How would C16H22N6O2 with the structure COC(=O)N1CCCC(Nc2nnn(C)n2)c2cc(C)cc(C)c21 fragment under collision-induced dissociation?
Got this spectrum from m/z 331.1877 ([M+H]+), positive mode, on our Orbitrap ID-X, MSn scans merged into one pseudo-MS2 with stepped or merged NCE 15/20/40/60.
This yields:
LARGE, > 30 %: 157.0885	172.1120	200.1070	232.1333
MEDIUM, 5–30 %: 144.0807	145.0884	156.0807	158.0963	173.1199	299.1616
SMALL, ≤ 5 %: 128.0619	146.0963	167.0729	170.0600	182.0964	185.0835
